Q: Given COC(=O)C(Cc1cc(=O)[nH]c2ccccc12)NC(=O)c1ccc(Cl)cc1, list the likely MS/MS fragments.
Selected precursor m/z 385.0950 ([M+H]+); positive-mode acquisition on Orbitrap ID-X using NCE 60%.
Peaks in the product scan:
	129.0102=8
	138.9946=100
	139.0058=17
	156.0809=3
	170.0602=72
	180.0447=3
	198.0552=28
	212.0713=3
	230.0816=34
